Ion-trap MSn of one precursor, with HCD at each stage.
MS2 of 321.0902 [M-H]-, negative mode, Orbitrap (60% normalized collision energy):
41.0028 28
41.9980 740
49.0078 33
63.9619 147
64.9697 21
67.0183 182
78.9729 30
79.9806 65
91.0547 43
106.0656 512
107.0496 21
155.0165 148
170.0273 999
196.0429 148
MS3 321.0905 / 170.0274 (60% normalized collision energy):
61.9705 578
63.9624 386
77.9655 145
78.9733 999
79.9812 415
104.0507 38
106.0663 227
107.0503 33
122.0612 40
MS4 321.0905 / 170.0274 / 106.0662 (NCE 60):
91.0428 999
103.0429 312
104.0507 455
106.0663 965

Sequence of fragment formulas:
C15H17N2O4S-, minus C8H9NO2 gives C7H8NO2S-, minus O2S gives C7H8N-
{"formula": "C15H18N2O4S", "smiles": "Cc1ccc(S(=O)(=O)NCCCNC(=O)c2ccco2)cc1"}
